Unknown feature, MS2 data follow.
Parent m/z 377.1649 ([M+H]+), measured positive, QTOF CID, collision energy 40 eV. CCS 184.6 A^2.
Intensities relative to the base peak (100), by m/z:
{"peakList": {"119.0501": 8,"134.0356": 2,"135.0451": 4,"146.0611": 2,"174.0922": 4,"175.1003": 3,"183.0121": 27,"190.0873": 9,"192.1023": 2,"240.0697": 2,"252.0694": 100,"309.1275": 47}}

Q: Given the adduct [M+H]+, what is the neutral mass? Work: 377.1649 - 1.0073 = 376.1576 Da.
Of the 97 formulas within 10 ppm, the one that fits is C18H24N4O3S (+1.9 ppm, RDBE 9).
Peak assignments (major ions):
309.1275 C15H21N2O3S+, loss of C3H4N2
252.0694 C12H14NO3S+, loss of C6H11N3
183.0121 C8H7O3S+, loss of C10H18N4
174.0922 C11H12NO+, loss of C7H13N3O2S
119.0501 C8H7O+, loss of C10H18N4O2S
Substructure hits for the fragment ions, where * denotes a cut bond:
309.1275 *CCCNC(=O)c1cc(S(=O)(=O)N2CCCC2)ccc1C
252.0694 *C(=O)c1cc(S(=O)(=O)N2CCCC2)ccc1C
183.0121 *C(=O)c1cc(S(*)(=O)=O)ccc1C
174.0922 *CCCNC(=O)c1cc(*)ccc1C
Identified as N-[3-(1H-imidazol-1-yl)propyl]-2-methyl-5-(pyrrolidine-1-sulfonyl)benzamide (C18H24N4O3S); SMILES: Cc1ccc(S(=O)(=O)N2CCCC2)cc1C(=O)NCCCn1ccnc1
